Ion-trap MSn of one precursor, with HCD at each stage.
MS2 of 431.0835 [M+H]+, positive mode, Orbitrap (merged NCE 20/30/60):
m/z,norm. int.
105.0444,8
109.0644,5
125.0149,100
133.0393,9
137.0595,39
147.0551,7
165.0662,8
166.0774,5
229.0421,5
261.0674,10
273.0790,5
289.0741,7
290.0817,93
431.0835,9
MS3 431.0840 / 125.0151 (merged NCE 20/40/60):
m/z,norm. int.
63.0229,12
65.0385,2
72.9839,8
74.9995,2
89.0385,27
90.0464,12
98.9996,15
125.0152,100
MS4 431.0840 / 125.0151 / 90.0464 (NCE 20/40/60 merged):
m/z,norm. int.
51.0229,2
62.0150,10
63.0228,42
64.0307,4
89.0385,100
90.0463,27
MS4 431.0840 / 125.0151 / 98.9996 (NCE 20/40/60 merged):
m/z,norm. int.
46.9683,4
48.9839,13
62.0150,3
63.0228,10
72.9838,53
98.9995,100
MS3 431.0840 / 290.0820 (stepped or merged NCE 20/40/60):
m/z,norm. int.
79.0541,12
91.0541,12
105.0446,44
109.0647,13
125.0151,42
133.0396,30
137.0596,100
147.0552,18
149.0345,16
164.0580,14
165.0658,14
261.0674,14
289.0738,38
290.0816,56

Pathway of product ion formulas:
C21H20ClN2O4S+, minus C14H14N2O4S gives C7H6Cl+, minus Cl gives C7H6+
C21H20ClN2O4S+, minus C14H14N2O4S gives C7H6Cl+, minus C2H2 gives C5H4Cl+
1. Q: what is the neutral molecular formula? C21H19ClN2O4S
2. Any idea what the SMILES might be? c1cc(Cl)cc(COc2c(C=NNS(=O)(=O)c3ccccc3)cccc2OC)c1
